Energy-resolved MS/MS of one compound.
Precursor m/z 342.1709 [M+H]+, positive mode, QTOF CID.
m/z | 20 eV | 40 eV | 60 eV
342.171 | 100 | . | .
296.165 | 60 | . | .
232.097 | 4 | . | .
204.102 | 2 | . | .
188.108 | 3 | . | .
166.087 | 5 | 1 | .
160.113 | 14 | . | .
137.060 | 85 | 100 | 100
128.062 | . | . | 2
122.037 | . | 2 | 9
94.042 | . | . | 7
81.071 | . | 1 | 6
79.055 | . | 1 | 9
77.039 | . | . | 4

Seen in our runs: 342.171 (C20H24NO4+) tops the low-energy scan, 137.060 (C8H9O2+) tops the high-energy scan.
{"formula": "C20H23NO4", "smiles": "CCc1cc(C)c(C(=O)N2CCC(C(=O)O)(c3ccccc3)CC2)o1"}
